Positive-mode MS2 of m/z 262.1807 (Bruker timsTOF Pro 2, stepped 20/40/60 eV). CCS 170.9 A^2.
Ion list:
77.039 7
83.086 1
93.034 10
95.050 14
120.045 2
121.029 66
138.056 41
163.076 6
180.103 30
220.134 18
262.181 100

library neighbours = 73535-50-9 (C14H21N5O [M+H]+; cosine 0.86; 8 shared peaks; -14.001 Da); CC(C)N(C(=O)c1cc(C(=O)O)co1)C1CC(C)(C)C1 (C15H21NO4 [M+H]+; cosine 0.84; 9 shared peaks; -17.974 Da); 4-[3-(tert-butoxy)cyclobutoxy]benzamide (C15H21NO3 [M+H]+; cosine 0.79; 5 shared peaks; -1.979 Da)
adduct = [M+H]+
neutral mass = 261.1729
formula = C16H23NO2
neutral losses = C3H6 (propene) to 220.134
smiles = CC(C)Oc1ccc(C(=O)NC2CCCCC2)cc1
